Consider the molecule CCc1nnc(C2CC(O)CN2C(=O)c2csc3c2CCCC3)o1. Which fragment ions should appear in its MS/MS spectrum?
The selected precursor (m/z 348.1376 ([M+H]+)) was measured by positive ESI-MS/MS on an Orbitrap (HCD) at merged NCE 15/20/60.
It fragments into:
strong (>30%): 68.0493 [C4H6N+] 165.0369 [C9H9OS+]
medium (5-30%): 97.0104 [C5H5S+] 103.0540 135.0262 [C8H7S+] 137.0419 [C8H9S+] 348.1375 [C17H22N3O3S+]
weak (<5%): 58.9948
